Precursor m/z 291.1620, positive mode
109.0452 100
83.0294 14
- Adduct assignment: [M+H]+
- How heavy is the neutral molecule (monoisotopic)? 290.1543
- Anyone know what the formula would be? C15H19FN4O
- Assign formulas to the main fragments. 109.0452 C7H6F+
- Do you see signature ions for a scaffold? 109.0452 = fluorobenzyl
- Functional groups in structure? tertiary amine, benzene ring, aryl fluoride
- Canonical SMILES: CN(C)c1noc(CN(Cc2ccccc2F)C2CC2)n1
- Instrument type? Bruker timsTOF Pro 2
- CE: 60 eV
- Collision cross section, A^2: 162.8
